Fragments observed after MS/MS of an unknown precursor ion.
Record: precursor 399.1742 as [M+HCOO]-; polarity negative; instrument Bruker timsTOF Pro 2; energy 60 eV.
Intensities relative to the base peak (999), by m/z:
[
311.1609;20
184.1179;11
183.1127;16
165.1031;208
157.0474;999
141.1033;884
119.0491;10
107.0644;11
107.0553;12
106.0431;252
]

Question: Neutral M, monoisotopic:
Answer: 354.1755
Question: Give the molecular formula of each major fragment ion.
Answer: 165.1031 C9H13N2O-, 157.0474 C8H7F2O-, 141.1033 C7H13N2O-
Question: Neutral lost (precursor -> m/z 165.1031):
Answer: C10H12F2O4
Question: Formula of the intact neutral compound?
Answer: C18H24F2N2O3
Question: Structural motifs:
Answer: amide, benzene ring
Question: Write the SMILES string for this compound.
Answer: C1CCCC(NC(C)=O)(C(=O)NCCc2ccc(OC(F)F)cc2)C1
